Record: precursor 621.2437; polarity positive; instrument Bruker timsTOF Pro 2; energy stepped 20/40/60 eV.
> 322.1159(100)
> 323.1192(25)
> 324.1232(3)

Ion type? [2M+Na]+. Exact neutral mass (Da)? 299.1270. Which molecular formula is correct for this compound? C16H17N3O3.
